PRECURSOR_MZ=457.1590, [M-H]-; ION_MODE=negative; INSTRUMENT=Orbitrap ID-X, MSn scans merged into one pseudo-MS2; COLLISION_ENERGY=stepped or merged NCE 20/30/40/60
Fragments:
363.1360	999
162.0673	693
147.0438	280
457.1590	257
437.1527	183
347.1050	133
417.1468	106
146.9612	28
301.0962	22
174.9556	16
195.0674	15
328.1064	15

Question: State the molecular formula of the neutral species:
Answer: C22H21F3N6O2
Question: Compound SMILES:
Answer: C=CC(=O)Nc1cc(C)ccc1Nc1nc(Nc2cc(OC)ncc2C)ncc1C(F)(F)F
